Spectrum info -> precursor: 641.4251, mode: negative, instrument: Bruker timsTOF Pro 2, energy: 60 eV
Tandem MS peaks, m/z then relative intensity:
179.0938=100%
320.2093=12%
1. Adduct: [2M-H]-
2. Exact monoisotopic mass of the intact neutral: 321.2165
3. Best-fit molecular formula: C16H27N5O2
4. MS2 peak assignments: 320.2093 C16H26N5O2-, 179.0938 C8H11N4O-
5. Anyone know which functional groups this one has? urea; pyrrolidine
6. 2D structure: CC(C)(C)c1nc(CNC(=O)N2CCC3(CCOCC3)C2)n[nH]1
